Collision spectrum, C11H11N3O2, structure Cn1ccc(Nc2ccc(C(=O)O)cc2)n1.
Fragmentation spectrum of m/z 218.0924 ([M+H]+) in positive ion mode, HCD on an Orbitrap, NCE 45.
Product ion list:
• 92.050 → 100;
• 173.095 → 92;
• 96.056 → 57;
• 174.103 → 54;
• 172.087 → 45;
• 159.079 → 42;
• 106.065 → 35;
• 130.065 → 24;
• 65.039 → 23;
• 97.064 → 20;
• 104.050 → 19;
• 131.061 → 18;
• 145.076 → 16;
• 132.068 → 15;
• 158.071 → 15;
• 93.057 → 12
